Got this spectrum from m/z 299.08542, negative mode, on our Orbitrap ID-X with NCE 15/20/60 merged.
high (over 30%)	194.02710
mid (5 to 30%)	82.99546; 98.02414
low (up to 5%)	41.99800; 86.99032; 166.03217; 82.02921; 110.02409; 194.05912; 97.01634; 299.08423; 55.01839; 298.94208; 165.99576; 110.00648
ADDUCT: [M-H]-
FORMULA: C16H16N2O2S
GROUPS: amide; lactam; benzene ring; thiophene
NAME: 5-oxo-1-phenyl-N-(thiophen-2-ylmethyl)pyrrolidine-3-carboxamide
SMILES: O=C(NCc1cccs1)C1CC(=O)N(c2ccccc2)C1
